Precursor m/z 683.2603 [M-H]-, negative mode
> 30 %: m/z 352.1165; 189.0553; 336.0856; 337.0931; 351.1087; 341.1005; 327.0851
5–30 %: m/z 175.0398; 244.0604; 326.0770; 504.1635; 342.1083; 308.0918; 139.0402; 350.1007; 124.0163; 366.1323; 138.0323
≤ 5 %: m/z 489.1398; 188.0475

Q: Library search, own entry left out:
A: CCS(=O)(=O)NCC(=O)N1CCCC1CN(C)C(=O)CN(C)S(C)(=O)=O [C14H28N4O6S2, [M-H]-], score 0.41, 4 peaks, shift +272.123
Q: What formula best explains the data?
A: C38H40N2O10
Q: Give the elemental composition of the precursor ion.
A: C38H39N2O10-
Q: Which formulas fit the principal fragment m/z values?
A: 308.0918 C18H14NO4-, 189.0553 C11H9O3-, 188.0475 C11H8O3-, 175.0398 C10H7O3-, 139.0402 C7H7O3-, 138.0323 C7H6O3-
Q: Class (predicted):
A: Lignans, neolignans and related compounds > Aryltetralin lignans
Q: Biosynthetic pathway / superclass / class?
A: Shikimates and Phenylpropanoids; Lignans
Q: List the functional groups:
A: amide; phenol; methoxy; benzene ring
Q: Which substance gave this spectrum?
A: C38H40N2O10
Q: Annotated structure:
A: C(CNC(=O)C1C(C(=O)NCCc2ccc(O)cc2)=Cc2cc(OC)c(O)c(OC)c2C1c1cc(OC)c(O)c(OC)c1)c1ccc(O)cc1
Q: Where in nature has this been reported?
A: Monascus pilosus, Litsea hypophaea
Q: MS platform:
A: Orbitrap ID-X
Q: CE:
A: NCE 45
